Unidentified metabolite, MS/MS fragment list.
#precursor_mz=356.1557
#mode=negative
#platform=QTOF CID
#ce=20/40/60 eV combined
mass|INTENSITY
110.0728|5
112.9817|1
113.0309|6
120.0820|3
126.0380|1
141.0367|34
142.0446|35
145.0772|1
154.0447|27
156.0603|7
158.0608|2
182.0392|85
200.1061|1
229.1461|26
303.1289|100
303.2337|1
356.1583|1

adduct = [M-H]-
formula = C18H23N5OS
smiles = CCCc1nnc(SCC(=O)N(CCC#N)c2cc(C)cc(C)c2)[nH]1
